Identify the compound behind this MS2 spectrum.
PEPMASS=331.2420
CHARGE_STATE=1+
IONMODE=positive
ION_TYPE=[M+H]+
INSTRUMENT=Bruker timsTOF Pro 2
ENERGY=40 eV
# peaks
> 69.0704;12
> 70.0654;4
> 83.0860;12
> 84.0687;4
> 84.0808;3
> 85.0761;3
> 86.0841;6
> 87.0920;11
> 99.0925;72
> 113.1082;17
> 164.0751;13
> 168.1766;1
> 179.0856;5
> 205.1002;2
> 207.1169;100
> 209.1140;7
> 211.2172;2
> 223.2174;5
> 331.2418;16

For [M+H]+ the neutral molecule weighs 331.2420 - 1.0073 = 330.2347.
Taking C17H34N2O2S from the 11 candidates at 10 ppm (+1.9 ppm error, RDBE 2).
What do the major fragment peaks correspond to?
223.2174 C14H27N2+, loss of C3H8O2S
209.1140 C11H17N2S+, loss of C6H18O2
164.0751 C6H14NO2S+, loss of C11H21N
113.1082 C6H13N2+, loss of C11H22O2S
99.0925 C5H11N2+, loss of C12H24O2S
87.0920 C4H11N2+, loss of C13H24O2S
86.0841 C4H10N2+, loss of C13H25O2S
83.0860 C6H11+, loss of C11H24N2O2S
69.0704 C5H9+, loss of C12H26N2O2S
Pieces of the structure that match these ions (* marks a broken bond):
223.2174 *CN1CCN(C2CCC(C(C)C)CC2)CC1
113.1082 *CCN1CCN(*)CC1
99.0925 *CN1CCN(*)CC1
87.0920 *N1CCN(*)CC1
The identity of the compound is CCS(=O)(=O)CCN1CCN(C2CCC(C(C)C)CC2)CC1, formula C17H34N2O2S.
